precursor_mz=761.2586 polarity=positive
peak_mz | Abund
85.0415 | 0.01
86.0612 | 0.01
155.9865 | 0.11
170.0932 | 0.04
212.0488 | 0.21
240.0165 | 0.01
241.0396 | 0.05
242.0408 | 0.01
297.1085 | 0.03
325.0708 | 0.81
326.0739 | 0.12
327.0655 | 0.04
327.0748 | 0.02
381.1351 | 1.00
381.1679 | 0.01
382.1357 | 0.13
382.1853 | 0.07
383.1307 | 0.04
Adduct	[2M+H]+
Neutral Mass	380.1251
Formula	C17H21ClN4O4
Precursor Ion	C34H43Cl2N8O8+
Fragments	170.0932 C7H12N3O2+, 155.9865 C6H3ClNO2+
Groups	amide, alcohol, pyridine, pyrrolidine, aryl chloride
Smiles	Cc1nnc(C2CC(O)CN2C(=O)c2cnc(OCC(C)C)c(Cl)c2)o1
Name	(3R,5R)-1-[5-chloro-6-(2-methylpropoxy)pyridine-3-carbonyl]-5-(5-methyl-1,3,4-oxadiazol-2-yl)pyrrolidin-3-ol
Instrument	Bruker timsTOF Pro 2
Collision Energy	40 eV
Ccs	265.9
